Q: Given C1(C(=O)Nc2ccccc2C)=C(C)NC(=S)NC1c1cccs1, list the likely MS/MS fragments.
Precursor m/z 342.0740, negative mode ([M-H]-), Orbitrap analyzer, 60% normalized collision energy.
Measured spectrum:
strong (>30%): 57.9750 [CNS-] 134.0061
medium (5-30%): 82.9954 [C4H3S-] 109.0110 125.0170 [C5H5N2S-] 150.0373 [C8H8NS-] 175.0325 [C9H7N2S-]
weak (<5%): 50.0030 91.0294 112.0093 [C4H4N2S-] 160.0091
